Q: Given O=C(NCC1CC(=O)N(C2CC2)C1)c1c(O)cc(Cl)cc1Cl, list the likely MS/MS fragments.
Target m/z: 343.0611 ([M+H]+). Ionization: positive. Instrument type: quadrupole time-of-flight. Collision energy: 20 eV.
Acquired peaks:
strong (>30%): 155.1184 [C8H15N2O+]
medium (5-30%): 72.0813 [C4H10N+] 188.9512 [C7H3Cl2O2+] 343.0614 [C15H17Cl2N2O3+]
weak (<5%): 181.0987 [C9H13N2O2+]
Ion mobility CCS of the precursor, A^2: 174.2
